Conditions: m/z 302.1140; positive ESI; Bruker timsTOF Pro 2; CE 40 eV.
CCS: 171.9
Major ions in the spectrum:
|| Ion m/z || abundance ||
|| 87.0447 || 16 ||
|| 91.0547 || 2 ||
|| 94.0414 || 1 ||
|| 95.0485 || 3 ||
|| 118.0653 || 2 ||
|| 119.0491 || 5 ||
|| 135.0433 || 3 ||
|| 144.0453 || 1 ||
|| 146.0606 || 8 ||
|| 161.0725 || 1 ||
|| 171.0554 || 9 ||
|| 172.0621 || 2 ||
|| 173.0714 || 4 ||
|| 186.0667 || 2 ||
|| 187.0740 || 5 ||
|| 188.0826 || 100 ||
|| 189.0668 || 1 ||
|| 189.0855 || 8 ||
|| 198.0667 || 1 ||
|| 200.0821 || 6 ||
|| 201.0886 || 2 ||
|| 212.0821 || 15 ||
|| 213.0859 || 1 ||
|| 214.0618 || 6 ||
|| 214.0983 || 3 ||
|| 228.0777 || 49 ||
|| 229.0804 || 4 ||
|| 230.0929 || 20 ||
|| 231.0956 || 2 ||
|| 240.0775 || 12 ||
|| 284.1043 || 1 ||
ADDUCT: [M+H]+
NEUTRAL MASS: 301.1063
PRECURSOR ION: C15H16N3O4+
FRAGMENTS: 230.0929 C12H12N3O2+; 228.0777 C12H10N3O2+; 188.0826 C10H10N3O+
FORMULA: C15H15N3O4
RDBE: 10
GROUPS: amide; benzene ring; pyrimidine
SMILES: O=C(Nc1ncc(Oc2ccccc2)cn1)C1COCCO1
NAME: N-(5-phenoxypyrimidin-2-yl)-1,4-dioxane-2-carboxamide
